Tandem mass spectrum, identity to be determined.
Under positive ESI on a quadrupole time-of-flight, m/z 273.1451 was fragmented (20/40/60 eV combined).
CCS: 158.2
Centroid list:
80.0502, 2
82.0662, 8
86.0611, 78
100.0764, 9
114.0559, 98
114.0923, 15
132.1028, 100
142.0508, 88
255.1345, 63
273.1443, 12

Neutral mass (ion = [M+H]+): 273.1451 - 1.0073 = 272.1378 Da.
Searched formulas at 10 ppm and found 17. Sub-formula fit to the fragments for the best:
C12H20N2O5 +2.2 ppm, 85%
C10H22F2N2O2S +3.0 ppm, 63%
C10H17FN6O2 -6.9 ppm, 65%
C11H21N4O2P -8.8 ppm, 65%
Best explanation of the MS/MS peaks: C12H20N2O5 (+2.2 ppm, RDBE 4).
Peak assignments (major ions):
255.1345 C12H19N2O4+, loss of water (H2O)
142.0508 C6H8NO3+, loss of C6H13NO2
132.1028 C6H14NO2+, loss of C6H7NO3
114.0923 C6H12NO+, loss of C6H9NO4
114.0559 C5H8NO2+, loss of C7H13NO3
100.0764 C5H10NO+, loss of C7H11NO4; methylene-morpholinium
86.0611 C4H8NO+, loss of C8H13NO4
82.0662 C5H8N+, loss of C7H13NO5
Output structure COC1CC(CO)N(C(=O)CN2CCOCC2=O)C1, formula C12H20N2O5.
